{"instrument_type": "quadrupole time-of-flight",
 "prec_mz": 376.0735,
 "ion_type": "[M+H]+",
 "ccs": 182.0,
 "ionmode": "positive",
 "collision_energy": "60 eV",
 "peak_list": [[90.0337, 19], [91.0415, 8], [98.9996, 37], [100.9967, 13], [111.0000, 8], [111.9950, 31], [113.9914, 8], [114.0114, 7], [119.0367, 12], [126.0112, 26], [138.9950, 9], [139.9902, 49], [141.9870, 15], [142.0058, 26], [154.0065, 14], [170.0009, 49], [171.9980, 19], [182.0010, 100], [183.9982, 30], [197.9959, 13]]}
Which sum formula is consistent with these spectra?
C14H18ClN3O5S
In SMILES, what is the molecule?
c12cc(Cl)c(S(=O)(=O)N(CC)CC(=O)NCC)cc1OCC(=O)N2
